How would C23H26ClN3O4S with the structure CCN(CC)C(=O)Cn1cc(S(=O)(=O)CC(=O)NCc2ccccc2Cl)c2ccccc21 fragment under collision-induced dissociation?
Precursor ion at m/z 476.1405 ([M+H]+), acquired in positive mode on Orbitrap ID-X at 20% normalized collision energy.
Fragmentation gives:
354.1494 100
231.1494 41
230.1416 37
476.1406 35
125.0151 23
367.1573 18
243.1493 16
142.0417 14
254.0735 12
355.1570 9
271.1445 5
435.1143 5
